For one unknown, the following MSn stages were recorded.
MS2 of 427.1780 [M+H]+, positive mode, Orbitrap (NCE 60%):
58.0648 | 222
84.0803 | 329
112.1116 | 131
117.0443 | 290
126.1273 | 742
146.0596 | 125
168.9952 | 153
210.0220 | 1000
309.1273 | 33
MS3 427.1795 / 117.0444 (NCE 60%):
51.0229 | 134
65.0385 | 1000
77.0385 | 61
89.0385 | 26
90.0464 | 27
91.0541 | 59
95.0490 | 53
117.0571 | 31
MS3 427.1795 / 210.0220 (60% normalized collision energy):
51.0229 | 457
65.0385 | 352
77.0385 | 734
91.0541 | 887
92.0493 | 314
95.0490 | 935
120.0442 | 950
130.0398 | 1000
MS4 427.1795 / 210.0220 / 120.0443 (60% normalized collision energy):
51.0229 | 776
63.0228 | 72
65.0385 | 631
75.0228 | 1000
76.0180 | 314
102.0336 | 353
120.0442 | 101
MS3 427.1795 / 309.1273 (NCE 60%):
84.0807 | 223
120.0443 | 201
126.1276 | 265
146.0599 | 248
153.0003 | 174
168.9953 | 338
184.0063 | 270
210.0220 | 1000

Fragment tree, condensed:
C22H27N4O3S+, minus C15H22N2O3S gives C7H5N2+
Predicted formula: C22H26N4O3S. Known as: N-[2-(4-METHYLPIPERIDIN-1-YL)ETHYL]-2-(3-PHENYL-1,2,4-OXADIAZOL-5-YL)BENZENE-1-SULFONAMIDE. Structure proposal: CC1CCN(CCNS(=O)(=O)c2ccccc2-c2nc(-c3ccccc3)no2)CC1.
